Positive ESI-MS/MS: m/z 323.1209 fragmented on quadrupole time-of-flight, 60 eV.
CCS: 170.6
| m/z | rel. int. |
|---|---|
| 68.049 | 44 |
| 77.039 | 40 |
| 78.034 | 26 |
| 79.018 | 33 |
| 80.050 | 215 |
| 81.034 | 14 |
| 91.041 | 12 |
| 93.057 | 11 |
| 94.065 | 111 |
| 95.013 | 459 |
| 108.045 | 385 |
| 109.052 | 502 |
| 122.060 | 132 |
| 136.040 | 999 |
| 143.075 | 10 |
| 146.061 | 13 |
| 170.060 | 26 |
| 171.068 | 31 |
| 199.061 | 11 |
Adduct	[M+H]+
Neutral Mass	322.1129
Precursor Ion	C16H17F2N2O3+
Fragments	122.060 C7H8NO+, 109.052 C6H7NO+, 108.045 C6H6NO+, 94.065 C6H8N+, 80.050 C5H6N+, 79.018 C5H3O+, 77.039 C6H5+, 68.049 C4H6N+
Diagnostic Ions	77.039 = phenyl
Formula	C16H16F2N2O3
Rdbe	9
Groups	amide, benzene ring, pyridine
Smiles	Cc1ccc(NC(=O)c2ccc(=O)n(C)c2)cc1OCC(F)F
